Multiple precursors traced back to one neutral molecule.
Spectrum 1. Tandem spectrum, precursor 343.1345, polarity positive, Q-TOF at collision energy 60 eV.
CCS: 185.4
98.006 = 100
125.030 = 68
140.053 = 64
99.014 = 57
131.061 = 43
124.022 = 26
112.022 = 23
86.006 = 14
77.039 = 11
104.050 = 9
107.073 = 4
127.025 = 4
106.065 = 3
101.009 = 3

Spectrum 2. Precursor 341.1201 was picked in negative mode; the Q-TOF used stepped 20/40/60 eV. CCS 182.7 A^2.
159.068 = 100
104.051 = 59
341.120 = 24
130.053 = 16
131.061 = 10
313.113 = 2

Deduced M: 342.1272 from 343.1345 as [M+H]+, 342.1274 from 341.1201 as [M-H]-.
{"formula": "C16H18N6OS", "fragments": "from the [M-H]- precursor, 159.068 C8H7N4-, 104.051 C7H6N-", "smiles": "CCC(C)(NC(=O)Cc1ccc(-n2cnnn2)cc1)c1nccs1"}
